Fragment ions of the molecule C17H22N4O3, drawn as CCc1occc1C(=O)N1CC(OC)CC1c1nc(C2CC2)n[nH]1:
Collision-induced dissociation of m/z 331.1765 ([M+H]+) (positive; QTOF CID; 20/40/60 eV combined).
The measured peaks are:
80.0265 (3), 95.0499 (4), 108.0212 (7), 123.0447 (100), 136.0876 (8), 160.0876 (5), 196.0976 (5), 235.1197 (7), 299.1510 (2), 331.1773 (32)
